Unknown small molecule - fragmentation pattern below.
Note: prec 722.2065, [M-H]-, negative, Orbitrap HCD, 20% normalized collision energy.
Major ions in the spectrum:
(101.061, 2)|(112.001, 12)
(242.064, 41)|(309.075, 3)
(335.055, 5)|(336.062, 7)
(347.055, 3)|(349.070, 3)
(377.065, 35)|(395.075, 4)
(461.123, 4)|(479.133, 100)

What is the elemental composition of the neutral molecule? C34H36F3NO13
Can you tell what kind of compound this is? Phenylpropanoids and polyketides > Anthracyclines
Tentative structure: C1c2c(O)c3c(c(O)c2C(OC2CC(NC(=O)C(F)(F)F)C(O)C(C)O2)CC1(O)C(=O)COC(=O)CCCC)C(=O)c1c(OC)cccc1C3=O
What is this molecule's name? Valrubicin
